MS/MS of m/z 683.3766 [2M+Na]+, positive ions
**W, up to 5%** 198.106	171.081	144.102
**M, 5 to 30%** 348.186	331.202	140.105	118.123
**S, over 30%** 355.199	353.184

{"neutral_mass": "330.1943", "formula": "C19H26N2O3", "fragments": "353.184 C19H26N2NaO3+, 171.081 C12H11O+, 140.105 C6H15NNaO+, 118.123 C6H16NO+", "smiles": "COc1ccc2cc(CNC(=O)N(CC(C)O)C(C)C)ccc2c1", "instrument": "Bruker timsTOF Pro 2", "collision_energy": "20/40/60 eV combined", "ccs": "252.6"}
